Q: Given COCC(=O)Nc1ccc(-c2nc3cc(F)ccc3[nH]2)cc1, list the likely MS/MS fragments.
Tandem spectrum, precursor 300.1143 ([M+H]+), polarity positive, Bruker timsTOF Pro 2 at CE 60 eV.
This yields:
83.0297 21
109.0330 3
110.0409 28
174.0598 4
184.0564 3
185.0637 5
199.0676 16
200.0752 28
210.0592 4 [C13H7FN2+]
211.0676 42 [C13H8FN2+]
212.0750 100 [C13H9FN2+]
226.0795 4 [C13H9FN3+]
227.0860 5
228.0936 9 [C13H11FN3+]
238.0788 4 [C14H9FN3+]
240.0942 24 [C14H11FN3+]
Ion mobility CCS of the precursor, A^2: 174.1
